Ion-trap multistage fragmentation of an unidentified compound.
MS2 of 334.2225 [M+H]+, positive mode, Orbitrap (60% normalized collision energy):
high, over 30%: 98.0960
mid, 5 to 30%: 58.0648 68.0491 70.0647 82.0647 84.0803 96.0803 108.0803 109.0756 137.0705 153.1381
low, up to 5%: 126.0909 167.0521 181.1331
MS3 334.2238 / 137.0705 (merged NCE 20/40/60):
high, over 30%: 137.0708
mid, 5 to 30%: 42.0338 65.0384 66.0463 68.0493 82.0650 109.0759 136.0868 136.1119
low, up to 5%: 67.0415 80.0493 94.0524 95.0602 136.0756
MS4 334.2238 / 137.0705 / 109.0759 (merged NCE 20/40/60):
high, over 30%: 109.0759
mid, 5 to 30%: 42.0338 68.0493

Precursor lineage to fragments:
C17H28N5O2+, minus C10H19N3O gives C7H9N2O+, minus CO gives C6H9N2+
Chemical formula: C17H27N5O2. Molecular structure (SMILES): CCN1CCCC(N2CC(NC(=O)Cc3cc(C)nn3C)C2)C1=O.
